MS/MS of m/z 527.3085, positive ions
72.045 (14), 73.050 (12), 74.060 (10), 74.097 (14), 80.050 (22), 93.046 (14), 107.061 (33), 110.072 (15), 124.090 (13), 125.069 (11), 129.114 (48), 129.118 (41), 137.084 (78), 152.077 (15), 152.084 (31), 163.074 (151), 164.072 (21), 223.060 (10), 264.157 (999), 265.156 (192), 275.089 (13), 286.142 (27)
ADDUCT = [2M+H]+
FORMULA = C11H17N7O
PRECURSOR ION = C22H35N14O2+
SMILES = CC(Nc1ccc2nnnn2n1)C(=O)NC(C)(C)C
NAME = N-tert-butyl-2-({[1,2,3,4]tetrazolo[1,5-b]pyridazin-6-yl}amino)propanamide
INSTRUMENT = Bruker timsTOF Pro 2
COLLISION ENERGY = 20/40/60 eV combined
CCS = 221.6
